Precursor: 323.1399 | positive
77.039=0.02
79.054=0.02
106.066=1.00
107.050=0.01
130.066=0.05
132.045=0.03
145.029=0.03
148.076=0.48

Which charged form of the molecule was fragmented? [M+H]+
Exact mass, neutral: 322.1317
What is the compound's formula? C19H18N2O3
Proposed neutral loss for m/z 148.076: C10H9NO2
Structure, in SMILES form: CC(=O)Nc1ccccc1CN(C)C(=O)c1cc2ccccc2o1
Which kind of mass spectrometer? Bruker timsTOF Pro 2
CE: 40 eV
CCS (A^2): 176.3
